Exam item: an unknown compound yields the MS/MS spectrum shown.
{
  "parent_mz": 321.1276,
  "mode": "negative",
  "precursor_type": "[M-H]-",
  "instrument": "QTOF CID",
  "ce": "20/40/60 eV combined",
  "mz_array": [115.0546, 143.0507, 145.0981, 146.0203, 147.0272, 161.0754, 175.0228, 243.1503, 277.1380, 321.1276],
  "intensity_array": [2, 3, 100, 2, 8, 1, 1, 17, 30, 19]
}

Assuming [M-H]-, subtracting the adduct gives 321.1276 + 1.0073 = 322.1349 Da for the neutral.
Candidates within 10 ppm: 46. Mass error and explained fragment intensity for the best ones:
C16H22N2O3S -0.7 ppm, 95%
C10H21F3N2O6 -0.9 ppm, 85%
C13H23FN2O4S -4.3 ppm, 82%
C8H21ClF2N6O3 +5.3 ppm, 73%
Only C16H22N2O3S explains m/z 243.1503, assigning it to C15H19N2O-; C10H21F3N2O6 does not.
Best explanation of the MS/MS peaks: C16H22N2O3S (-0.7 ppm, RDBE 7).
Peak-by-peak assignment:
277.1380 C15H21N2OS-, loss of carbon dioxide (CO2)
243.1503 C15H19N2O-, loss of CH2O2S
147.0272 C9H7S-, loss of C7H14N2O3
145.0981 C6H13N2O2-, loss of C10H8OS
Substructure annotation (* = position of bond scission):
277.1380 *CN(CCN(C)C)C(=O)C1SCCc2ccccc21
147.0272 *C1SCCc2ccccc21
145.0981 *N(CCN(C)C)CC(=O)O
Pretty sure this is 2-[1-(3,4-dihydro-1H-2-benzothiopyran-1-yl)-N-[2-(dimethylamino)ethyl]formamido]acetic acid, C16H22N2O3S, SMILES CN(C)CCN(CC(=O)O)C(=O)C1SCCc2ccccc21.
Configuration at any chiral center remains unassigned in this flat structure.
